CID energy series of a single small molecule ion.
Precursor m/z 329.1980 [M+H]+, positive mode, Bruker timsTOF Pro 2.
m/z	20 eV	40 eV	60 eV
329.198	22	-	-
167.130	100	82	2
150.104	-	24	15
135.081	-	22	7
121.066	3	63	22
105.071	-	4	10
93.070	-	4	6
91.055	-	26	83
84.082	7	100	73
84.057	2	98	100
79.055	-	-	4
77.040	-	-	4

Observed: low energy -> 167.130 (C8H15N4+) base peak; high energy -> 84.057 (C3H6N3+) base peak.
Fragments: 167.130 C8H15N4+, 150.104 C8H12N3+, 135.081 C9H11O+, 121.066 C8H9O+, 91.055 C7H7+, 84.082 C5H10N+, 84.057 C3H6N3+
Formula: C18H24N4O2
Name: 3-(2-methoxyphenyl)-1-[2-(5-methyl-1H-1,2,4-triazol-3-yl)piperidin-1-yl]propan-1-one
Smiles: COc1ccccc1CCC(=O)N1CCCCC1c1n[nH]c(C)n1
